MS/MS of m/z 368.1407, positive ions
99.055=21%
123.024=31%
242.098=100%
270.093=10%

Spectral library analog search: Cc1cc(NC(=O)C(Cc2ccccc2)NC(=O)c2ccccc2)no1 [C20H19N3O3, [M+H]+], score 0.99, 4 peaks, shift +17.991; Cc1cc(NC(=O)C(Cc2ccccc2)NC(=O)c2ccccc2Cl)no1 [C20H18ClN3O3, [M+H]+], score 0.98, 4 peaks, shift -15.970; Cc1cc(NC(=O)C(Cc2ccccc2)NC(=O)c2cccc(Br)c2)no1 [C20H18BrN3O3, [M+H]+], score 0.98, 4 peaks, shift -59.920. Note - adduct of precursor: [M+H]+. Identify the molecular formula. C20H18FN3O3. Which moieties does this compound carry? amide; benzene ring; aryl fluoride. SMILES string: c1(C(=O)NC(Cc2ccccc2)C(=O)Nc2cc(C)on2)ccc(F)cc1. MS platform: Orbitrap ID-X. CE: NCE 20.
